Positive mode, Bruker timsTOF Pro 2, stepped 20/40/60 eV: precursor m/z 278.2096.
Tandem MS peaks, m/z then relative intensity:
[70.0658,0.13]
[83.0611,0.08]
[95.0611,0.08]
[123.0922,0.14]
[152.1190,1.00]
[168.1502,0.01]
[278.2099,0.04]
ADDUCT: [M+H]+
FORMULA: C13H23N7
SMILES: CCCCn1nnnc1CNC(C)Cn1cc(C)cn1
